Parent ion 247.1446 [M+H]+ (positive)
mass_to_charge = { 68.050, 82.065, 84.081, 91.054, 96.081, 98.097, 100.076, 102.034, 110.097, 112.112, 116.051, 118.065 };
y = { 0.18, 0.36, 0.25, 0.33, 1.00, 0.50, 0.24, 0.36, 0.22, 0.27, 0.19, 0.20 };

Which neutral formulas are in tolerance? C7H18N8S (-0.8 ppm), C14H18N2O2 (+2.0 ppm), C12H23O3P (-4.7 ppm), C13H23ClO2 (-5.4 ppm), C7H15FN8O (+8.3 ppm); 8 CHNOPSFCl formulas within 10 ppm
Formula: C14H18N2O2
Identify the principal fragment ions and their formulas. 112.112 C7H14N+, 102.034 C7H4N+, 100.076 C5H10NO+, 98.097 C6H12N+, 96.081 C6H10N+, 91.054 C7H7+, 84.081 C5H10N+, 82.065 C5H8N+
Identify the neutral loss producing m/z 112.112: C7H5NO2
Name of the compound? 4-{2-[(2-methyloxolan-3-yl)amino]ethoxy}benzonitrile
Write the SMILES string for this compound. CC1OCCC1NCCOc1ccc(C#N)cc1
Instrument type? Bruker timsTOF Pro 2
CE: 40 eV
CCS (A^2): 166.1
